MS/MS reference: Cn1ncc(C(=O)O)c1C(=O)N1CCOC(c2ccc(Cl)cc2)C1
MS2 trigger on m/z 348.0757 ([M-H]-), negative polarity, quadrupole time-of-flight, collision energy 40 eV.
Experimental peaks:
81.047  999 C4H5N2-;
125.036  482 C5H5N2O2-;
153.011  463 C8H6ClO-
CCS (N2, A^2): 179.4
